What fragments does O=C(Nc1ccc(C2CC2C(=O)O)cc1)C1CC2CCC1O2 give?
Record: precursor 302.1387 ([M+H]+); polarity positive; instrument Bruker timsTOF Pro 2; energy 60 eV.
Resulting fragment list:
77.039   100 = C6H5+
79.055   92 = C6H7+
115.055   71 = C9H7+
130.066   40 = C9H8N+
134.061   39 = C8H8NO+
103.055   37 = C8H7+
81.034   34 = C5H5O+
106.065   33 = C7H8N+
117.058   24 = C8H7N+
132.082   21 = C9H10N+
91.055   19 = C7H7+
105.071   15 = C8H9+
93.057   15 = C6H7N+
81.071   12 = C6H9+
131.050   10 = C9H7O+
